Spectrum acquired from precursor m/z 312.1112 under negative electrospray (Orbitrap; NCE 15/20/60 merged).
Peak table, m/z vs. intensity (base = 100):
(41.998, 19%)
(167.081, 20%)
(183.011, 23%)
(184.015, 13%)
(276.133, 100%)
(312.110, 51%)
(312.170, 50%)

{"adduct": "[M+Cl]-", "formula": "C14H19N3O3", "smiles": "C1CCCCC1(NC(=O)c1cc(C2CC2)no1)C(N)=O"}
